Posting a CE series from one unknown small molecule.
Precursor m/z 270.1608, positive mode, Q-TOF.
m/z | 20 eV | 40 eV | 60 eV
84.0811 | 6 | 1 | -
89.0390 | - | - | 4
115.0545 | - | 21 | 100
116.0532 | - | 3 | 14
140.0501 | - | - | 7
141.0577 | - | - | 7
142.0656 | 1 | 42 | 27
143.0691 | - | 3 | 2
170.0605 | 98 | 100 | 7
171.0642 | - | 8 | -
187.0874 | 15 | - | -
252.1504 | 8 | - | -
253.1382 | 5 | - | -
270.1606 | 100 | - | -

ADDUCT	[M+H]+
FRAGMENTS	187.0874 C11H11N2O+, 170.0605 C11H8NO+, 142.0656 C10H8N+
FORMULA	C16H19N3O
SMILES	Cc1ccc2cccc(C(=O)N3CCCC(N)C3)c2n1
